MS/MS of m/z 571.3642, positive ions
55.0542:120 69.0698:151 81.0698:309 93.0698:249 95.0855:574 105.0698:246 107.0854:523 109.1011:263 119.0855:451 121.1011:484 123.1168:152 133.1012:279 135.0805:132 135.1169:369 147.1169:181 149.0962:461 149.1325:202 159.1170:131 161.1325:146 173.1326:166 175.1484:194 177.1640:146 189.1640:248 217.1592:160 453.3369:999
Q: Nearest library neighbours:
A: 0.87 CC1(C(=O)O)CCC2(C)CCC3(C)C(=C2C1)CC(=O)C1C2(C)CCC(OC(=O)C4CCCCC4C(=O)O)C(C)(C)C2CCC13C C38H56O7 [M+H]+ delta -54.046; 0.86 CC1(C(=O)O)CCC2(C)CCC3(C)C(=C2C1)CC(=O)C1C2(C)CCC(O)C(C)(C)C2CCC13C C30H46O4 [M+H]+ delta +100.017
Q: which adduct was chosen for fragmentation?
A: [M+H]+
Q: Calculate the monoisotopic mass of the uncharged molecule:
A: 570.3557
Q: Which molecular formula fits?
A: C34H50O7
Q: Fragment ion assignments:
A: 453.3369 C30H45O3+; 107.0854 C8H11+; 95.0855 C7H11+
Q: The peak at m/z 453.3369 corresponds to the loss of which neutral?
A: C4H6O4
Q: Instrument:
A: Orbitrap ID-X, MSn scans merged into one pseudo-MS2
Q: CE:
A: NCE 20/30/40/60 merged
